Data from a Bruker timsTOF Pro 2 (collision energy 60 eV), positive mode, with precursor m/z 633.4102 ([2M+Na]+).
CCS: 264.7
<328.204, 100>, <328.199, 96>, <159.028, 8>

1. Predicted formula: C17H27N3O2
